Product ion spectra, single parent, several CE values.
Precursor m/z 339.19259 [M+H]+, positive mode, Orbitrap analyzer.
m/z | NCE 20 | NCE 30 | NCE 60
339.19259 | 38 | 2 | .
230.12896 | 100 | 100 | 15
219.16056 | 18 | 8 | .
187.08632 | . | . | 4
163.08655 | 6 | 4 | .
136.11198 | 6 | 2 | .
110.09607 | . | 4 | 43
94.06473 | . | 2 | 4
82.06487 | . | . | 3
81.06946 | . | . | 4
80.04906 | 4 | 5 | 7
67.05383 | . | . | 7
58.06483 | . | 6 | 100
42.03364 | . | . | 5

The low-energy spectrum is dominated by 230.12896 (C13H16N3O+), the high-energy spectrum by 58.06483 (C3H8N+).
Formula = C18H22N6O
Smiles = N#Cc1ccnc(OCC2CCCN(Cc3nnc4n3CCC4)C2)c1
